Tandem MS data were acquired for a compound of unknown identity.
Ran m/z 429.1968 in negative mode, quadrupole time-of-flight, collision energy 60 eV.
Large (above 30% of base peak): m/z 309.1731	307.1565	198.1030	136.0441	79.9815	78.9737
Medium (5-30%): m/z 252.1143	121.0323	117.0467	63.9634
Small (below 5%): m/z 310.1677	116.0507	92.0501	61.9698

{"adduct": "[M-H]-", "formula": "C22H30N4O3S", "smiles": "CCCCS(=O)(=O)N1CCC(C(=O)Nc2c3c(nn2-c2ccccc2)CCC3)CC1"}
